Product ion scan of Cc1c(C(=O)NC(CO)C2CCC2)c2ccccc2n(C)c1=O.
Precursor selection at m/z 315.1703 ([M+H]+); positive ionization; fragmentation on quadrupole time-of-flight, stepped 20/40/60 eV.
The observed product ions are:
big peaks [over 30%] at m/z 144.0816 [C10H10N+],172.0766 [C11H10NO+],315.1709 [C18H23N2O3+].
mid-size peaks [5 to 30%] at m/z 174.0924 [C11H12NO+],200.0717 [C12H10NO2+],217.0975 [C12H13N2O2+],287.1389 [C16H19N2O3+].
small peaks [up to 5%] at m/z 103.0553,115.0547,131.0730 [C9H9N+],143.0725 [C10H9N+],146.0975 [C10H12N+].
